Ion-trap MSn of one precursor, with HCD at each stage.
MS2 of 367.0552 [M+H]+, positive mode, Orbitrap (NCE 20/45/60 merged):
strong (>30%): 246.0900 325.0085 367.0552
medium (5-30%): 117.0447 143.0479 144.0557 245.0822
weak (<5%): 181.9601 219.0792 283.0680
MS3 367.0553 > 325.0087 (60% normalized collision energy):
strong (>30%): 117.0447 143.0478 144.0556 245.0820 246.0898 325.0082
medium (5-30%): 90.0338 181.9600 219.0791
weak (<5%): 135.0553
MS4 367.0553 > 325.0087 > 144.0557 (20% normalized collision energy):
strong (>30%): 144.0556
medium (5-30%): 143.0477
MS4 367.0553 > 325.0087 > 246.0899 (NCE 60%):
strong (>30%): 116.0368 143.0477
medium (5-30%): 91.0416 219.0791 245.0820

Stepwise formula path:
C18H16BrN4+ -(C3H6)-> C15H10BrN4+ -(Br)-> C15H10N4+
- Formula: C18H15BrN4
- Assigned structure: CCCn1c(-c2ccc(Br)cc2)nc2nc3ccccc3nc21
